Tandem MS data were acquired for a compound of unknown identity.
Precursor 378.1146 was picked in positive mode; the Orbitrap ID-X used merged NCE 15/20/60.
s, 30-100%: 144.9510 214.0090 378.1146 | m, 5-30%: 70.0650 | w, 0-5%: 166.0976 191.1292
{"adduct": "[M+H]+", "formula": "C17H20ClN5OS", "smiles": "C1CN(C(=O)c2ccc(Cl)s2)CCN1C1=CC2=NC(CC)CN2C=N1", "name": "1-(5-CHLOROTHIOPHENE-2-CARBONYL)-4-{2-ETHYL-2H,3H-IMIDAZO[1,2-C]PYRIMIDIN-7-YL}PIPERAZINE"}
